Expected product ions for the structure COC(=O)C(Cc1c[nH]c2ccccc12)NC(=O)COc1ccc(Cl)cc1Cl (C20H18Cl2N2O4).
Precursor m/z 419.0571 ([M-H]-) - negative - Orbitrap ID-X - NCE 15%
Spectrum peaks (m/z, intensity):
Big peaks [30-100%]: 160.9553
Mid-size peaks [5-30%]: 257.9712 289.9971 419.0548
Small peaks [0-5%]: 217.9763
